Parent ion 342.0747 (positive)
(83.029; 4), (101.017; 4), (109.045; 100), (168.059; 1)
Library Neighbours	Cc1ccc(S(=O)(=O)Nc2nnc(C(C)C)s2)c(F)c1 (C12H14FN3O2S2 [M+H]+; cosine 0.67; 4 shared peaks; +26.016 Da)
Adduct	[M+H]+
Formula	C14H16FN3O2S2
Fragments	109.045 C7H6F+; 101.017 C3H5N2S+
Diagnostic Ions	109.045 = fluorobenzyl
Smiles	O=S(=O)(Cc1ccc(F)cc1)N1CCN(c2nccs2)CC1
Instrument	Bruker timsTOF Pro 2
Collision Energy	40 eV
Ccs	171.2
